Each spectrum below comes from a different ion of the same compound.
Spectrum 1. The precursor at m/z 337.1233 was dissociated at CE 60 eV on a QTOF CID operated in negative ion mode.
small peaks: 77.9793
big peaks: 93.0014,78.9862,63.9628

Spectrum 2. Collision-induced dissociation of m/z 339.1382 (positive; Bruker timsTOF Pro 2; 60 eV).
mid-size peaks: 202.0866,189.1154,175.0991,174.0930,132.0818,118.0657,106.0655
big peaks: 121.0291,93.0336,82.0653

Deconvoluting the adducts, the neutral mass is 338.1306 from 337.1233 as [M-H]-, 338.1309 from 339.1382 as [M+H]+.
formula: C16H22N2O4S
fragments: from the [M-H]- precursor, 93.0014 C2H5O2S-; 78.9862 CH3O2S-; 63.9628 O2S-
smiles: C1(=O)CCCCN1c1ccc(C(=O)NCCS(=O)(=O)CC)cc1
